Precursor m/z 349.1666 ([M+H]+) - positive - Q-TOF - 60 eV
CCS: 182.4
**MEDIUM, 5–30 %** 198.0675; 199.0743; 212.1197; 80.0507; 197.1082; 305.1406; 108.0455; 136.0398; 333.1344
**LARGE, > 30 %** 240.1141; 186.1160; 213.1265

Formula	C20H20N4O2
Smiles	Cn1ccc(C(=O)Nc2cccc(-c3cn4c(n3)CCCC4)c2)cc1=O
Name	N-(3-{5H,6H,7H,8H-imidazo[1,2-a]pyridin-2-yl}phenyl)-1-methyl-2-oxo-1,2-dihydropyridine-4-carboxamide
